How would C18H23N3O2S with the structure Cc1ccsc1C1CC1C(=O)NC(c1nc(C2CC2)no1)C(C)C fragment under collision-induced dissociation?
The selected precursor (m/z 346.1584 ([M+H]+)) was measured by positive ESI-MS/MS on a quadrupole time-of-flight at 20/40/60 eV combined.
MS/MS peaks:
strong (>30%): 137.043 [C8H9S+] 165.038 [C9H9OS+]
medium (5-30%): 97.011 [C5H5S+] 103.055 131.050 132.057 135.027 [C8H7S+] 150.014
